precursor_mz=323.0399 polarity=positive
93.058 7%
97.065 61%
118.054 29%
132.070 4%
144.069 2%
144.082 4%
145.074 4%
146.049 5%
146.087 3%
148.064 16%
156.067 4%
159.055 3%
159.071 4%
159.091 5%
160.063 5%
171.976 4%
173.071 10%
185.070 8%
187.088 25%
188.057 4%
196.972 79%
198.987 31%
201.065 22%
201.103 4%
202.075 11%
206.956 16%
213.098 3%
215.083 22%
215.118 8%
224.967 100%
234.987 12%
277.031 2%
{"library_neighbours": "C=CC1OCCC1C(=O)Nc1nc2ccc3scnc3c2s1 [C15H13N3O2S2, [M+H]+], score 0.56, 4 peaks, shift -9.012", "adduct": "[M+H]+", "formula": "C14H15BrN2O2", "precursor_ion": "C14H16BrN2O2+", "groups": "amide; lactam; benzene ring; aryl bromide", "smiles": "CCC1CC1C(=O)N1CC(=O)Nc2cc(Br)ccc21", "instrument": "Bruker timsTOF Pro 2", "collision_energy": "40 eV"}
